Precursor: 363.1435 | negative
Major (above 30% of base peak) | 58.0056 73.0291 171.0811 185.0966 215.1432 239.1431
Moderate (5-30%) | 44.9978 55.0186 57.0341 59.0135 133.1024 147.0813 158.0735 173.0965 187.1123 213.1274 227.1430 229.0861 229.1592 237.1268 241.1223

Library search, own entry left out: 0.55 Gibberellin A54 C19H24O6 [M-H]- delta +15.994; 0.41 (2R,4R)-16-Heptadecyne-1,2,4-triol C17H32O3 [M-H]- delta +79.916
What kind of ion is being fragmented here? [M-H]-
Candidate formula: C19H24O7
Deduce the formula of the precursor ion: C19H23O7-
Key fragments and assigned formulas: 215.1432 C15H19O-; 185.0966 C13H13O-; 171.0811 C12H11O-; 73.0291 C3H5O2-; 58.0056 C2H2O2-
Class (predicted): Prenol lipids / Diterpenoids
Which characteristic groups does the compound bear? carboxylic acid, lactone, alcohol
Resolved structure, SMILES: C=C1CC23CC1CCC2C12OC(=O)C(C)(C(O)C(O)C1O)C2C3C(=O)O
Which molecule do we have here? Gibberellin A79
Instrument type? Orbitrap ID-X
Collision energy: 60% (normalized)
